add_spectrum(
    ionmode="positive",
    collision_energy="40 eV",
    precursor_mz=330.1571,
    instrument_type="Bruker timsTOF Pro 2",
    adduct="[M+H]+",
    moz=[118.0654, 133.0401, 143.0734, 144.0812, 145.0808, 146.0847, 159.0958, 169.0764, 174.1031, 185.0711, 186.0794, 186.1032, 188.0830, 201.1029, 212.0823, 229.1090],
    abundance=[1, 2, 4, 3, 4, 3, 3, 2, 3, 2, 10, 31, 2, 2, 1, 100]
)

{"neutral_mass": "329.1488", "precursor_ion": "C16H20N5O3+", "formula": "C16H19N5O3", "groups": "carboxylic acid; urea; pyridine; pyrazole", "smiles": "Cc1cc(C)n(-c2ccc(CNC(=O)N3CC(C(=O)O)C3)cn2)n1"}
